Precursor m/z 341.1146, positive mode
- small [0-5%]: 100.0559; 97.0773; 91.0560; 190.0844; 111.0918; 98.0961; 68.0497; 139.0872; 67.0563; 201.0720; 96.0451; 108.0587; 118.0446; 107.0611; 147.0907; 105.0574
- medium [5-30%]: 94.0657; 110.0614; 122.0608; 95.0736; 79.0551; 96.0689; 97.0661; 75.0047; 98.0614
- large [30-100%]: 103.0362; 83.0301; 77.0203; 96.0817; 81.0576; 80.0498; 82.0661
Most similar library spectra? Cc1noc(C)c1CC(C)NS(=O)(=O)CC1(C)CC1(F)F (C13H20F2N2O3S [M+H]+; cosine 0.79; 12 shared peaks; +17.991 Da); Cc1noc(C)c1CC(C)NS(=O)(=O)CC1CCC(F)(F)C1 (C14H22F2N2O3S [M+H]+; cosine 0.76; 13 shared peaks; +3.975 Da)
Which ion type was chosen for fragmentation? [M+H]+
So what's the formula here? C13H19F3N2O3S
Deduced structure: Cc1noc(C)c1CC(C)NS(=O)(=O)CC1(C(F)(F)F)CC1
MS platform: Bruker timsTOF Pro 2
Collision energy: 60 eV
Collision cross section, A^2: 167.0
